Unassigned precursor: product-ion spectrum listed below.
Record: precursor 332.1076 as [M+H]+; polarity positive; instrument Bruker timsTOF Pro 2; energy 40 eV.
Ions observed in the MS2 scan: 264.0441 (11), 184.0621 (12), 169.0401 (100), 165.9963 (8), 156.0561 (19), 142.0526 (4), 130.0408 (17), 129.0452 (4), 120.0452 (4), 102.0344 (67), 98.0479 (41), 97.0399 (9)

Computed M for [M+H]+: 332.1076 - 1.0073 = 331.1003
How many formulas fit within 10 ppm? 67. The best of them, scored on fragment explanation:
C16H15ClFN5 +1.0 ppm, 97%
C14H11F2N7O +3.0 ppm, 94%
C14H14FN7S -3.7 ppm, 94%
C16H17N3O3S +3.8 ppm, 100%
Fragments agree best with C16H17N3O3S, which has 10 rings plus double bonds and a +3.8 ppm error.
Peak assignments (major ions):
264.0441 C11H10N3O3S+, loss of C5H8
165.9963 C7H4NO2S+, loss of C9H14N2O
102.0344 C7H4N+, loss of C9H14N2O3S
98.0479 C4H6N2O+, loss of C12H12NO2S
97.0399 C4H5N2O+, loss of C12H13NO2S
Annotated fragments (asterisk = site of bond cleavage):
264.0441 *N(c1cc(C)on1)S(=O)(=O)c1cccc(C#N)c1
165.9963 *S(=O)(=O)c1cccc(C#N)c1
102.0344 *c1cccc(C#N)c1
98.0479 *N(*)c1cc(C)on1
Structure: Cc1cc(N(CC2CCC2)S(=O)(=O)c2cccc(C#N)c2)no1 (C16H17N3O3S).
